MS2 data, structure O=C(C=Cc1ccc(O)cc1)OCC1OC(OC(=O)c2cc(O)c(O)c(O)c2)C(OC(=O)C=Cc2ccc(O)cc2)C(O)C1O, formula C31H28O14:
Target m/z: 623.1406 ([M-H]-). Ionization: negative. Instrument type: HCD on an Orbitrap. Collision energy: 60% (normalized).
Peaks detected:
+++ [above 30% of base peak]	117.0345 [C8H5O-]	125.0242 [C6H5O3-]	145.0294 [C9H5O2-]	169.0141 [C7H5O5-]
++ [5-30%]	71.0135 [C3H3O2-]	107.0138 [C6H3O2-]	119.0500 [C8H7O-]	123.0085 [C6H3O3-]	124.0163 [C6H4O3-]	151.0035 [C7H3O4-]	163.0400 [C9H7O3-]	168.0064 [C7H4O5-]	187.0399 [C11H7O3-]	211.0246 [C9H7O6-]	313.0568 [C13H13O9-]
+ [below 5%]	159.0453 [C10H7O2-]
